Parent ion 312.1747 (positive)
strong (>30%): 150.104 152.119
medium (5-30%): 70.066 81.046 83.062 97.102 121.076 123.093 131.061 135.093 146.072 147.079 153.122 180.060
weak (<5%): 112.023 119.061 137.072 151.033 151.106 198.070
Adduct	[M+H]+
Neutral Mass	311.1667
Formula	C15H25N3O2S
Fragments	152.119 C8H14N3+, 150.104 C8H12N3+, 135.093 C8H11N2+, 123.093 C7H11N2+, 83.062 C4H7N2+
Smiles	C1CC(c2ccn[nH]2)CN(S(=O)(=O)CC2(C)CC(C)C2)C1
Instrument	Bruker timsTOF Pro 2
Collision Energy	40 eV
Ccs	175.1
